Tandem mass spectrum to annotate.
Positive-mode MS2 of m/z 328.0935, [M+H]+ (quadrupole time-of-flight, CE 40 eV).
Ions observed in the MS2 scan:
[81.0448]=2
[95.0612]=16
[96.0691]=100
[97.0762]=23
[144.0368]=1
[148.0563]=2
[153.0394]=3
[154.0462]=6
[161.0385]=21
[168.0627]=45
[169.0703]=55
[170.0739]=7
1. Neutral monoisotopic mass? 327.0853
2. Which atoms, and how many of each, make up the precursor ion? C14H16F2N3O2S+
3. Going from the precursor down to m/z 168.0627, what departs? C5H8N2O2S
4. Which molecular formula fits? C14H15F2N3O2S
5. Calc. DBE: 8
6. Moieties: aniline nitrogen; sulfonamide; benzene ring; pyrazole; aryl fluoride
7. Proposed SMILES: Cc1n[nH]c(C)c1S(=O)(=O)N1CCCc2cc(F)c(F)cc21
8. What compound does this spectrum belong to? 1-[(3,5-dimethyl-1H-pyrazol-4-yl)sulfonyl]-6,7-difluoro-1,2,3,4-tetrahydroquinoline
